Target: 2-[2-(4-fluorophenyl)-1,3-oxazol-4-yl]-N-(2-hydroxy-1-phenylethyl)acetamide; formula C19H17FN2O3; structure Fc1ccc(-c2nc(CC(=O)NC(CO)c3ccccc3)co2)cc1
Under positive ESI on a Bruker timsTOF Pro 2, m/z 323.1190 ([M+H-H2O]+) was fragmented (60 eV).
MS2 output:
75.0239 (5)  77.0390 (52) [C6H5+]  79.0543 (3) [C6H7+]  91.0534 (3)  95.0278 (3)  101.0382 (24)  101.0409 (7)  103.0546 (100) [C8H7+]  120.0805 (10)  121.0455 (75)  123.0264 (4)  148.0585 (7) [C9H7FN+]
CCS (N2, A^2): 173.6
